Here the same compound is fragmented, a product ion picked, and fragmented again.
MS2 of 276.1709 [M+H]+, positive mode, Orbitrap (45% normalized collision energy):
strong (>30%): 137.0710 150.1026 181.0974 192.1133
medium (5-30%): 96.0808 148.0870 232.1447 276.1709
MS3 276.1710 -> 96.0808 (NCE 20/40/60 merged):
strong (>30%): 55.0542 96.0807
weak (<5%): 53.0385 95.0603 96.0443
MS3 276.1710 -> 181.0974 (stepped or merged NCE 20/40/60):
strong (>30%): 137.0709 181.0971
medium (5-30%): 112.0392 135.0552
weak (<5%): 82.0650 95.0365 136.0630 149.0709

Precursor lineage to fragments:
C15H22N3O2+ -(C9H12N2O2)-> C6H10N+
Formula: C15H21N3O2
Smiles: CN(C(=O)CC1CC1)c1ccc(N2CCOCC2)nc1
